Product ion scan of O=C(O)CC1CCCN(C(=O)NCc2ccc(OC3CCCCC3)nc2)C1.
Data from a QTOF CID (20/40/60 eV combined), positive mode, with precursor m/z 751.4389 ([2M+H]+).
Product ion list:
<mz>376.224 294.146 187.110 96.044 199.108 170.081</mz>
<I>100.0 34.2 4.1 4.0 3.9 3.2</I>
<assignment>"C20H30N3O4+" "C14H20N3O4+" "" "C5H6NO+" "C9H15N2O3+" "C8H12NO3+"</assignment>
